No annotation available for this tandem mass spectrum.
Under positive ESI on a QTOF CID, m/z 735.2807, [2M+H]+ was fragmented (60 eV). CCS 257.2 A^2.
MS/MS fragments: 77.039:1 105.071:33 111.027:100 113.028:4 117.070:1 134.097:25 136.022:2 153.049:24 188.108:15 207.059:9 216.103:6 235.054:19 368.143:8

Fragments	188.108 C12H14NO+, 153.049 C7H9N2S+, 134.097 C9H12N+, 111.027 C6H7S+, 105.071 C8H9+
Formula	C20H21N3O2S
Groups	lactam, benzene ring, thiophene
Smiles	Cc1ccc(Cc2noc(C3CC(=O)N(CCc4ccccc4)C3)n2)s1
Name	4-{3-[(5-methylthiophen-2-yl)methyl]-1,2,4-oxadiazol-5-yl}-1-(2-phenylethyl)pyrrolidin-2-one
